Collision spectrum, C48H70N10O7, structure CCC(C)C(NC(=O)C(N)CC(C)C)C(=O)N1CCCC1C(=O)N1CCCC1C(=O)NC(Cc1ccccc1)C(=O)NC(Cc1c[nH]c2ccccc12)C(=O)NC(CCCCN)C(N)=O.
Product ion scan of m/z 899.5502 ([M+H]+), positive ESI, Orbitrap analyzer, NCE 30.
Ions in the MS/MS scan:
mass/charge,RA,Ion
70.0645,38.3,C4H8N+
120.0800,30.4,
126.0542,13.9,
129.1014,17.7,
195.1119,12.8,
199.1798,14.0,C11H23N2O+
227.1748,29.2,C12H23N2O2+
245.1280,23.0,
298.1553,12.1,C17H20N3O2+
315.1811,27.1,C17H23N4O2+
332.2077,16.4,C17H26N5O2+
334.1544,9.4,
342.1806,81.8,
359.2073,9.6,
431.2086,16.4,
500.2648,18.0,
528.2603,30.1,C30H34N5O4+
576.3307,10.2,
656.3550,41.8,C36H46N7O5+
673.3812,100.0,C36H49N8O5+
